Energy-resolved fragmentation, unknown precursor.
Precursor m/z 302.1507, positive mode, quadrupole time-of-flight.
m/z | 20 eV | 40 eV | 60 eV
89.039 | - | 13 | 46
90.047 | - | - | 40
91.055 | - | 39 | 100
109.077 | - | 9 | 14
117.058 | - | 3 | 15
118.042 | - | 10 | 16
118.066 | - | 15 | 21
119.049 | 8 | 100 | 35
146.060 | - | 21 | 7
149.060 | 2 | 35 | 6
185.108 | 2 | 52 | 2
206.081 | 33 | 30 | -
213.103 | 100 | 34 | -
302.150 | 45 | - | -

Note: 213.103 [C13H13N2O+] is the top peak at low CE, replaced by 91.055 [C7H7+] once the energy is high.
By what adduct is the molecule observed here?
[M+H]+
MS2 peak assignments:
213.103 C13H13N2O+, 206.081 C11H12NO3+, 185.108 C12H13N2+, 146.060 C9H8NO+, 119.049 C8H7O+, 118.066 C8H8N+, 117.058 C8H7N+, 109.077 C6H9N2+
Give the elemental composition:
C16H19N3O3
Translate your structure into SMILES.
c1(C)cc(C)n(Cc2cccc(C(=O)NCC(=O)OC)c2)n1
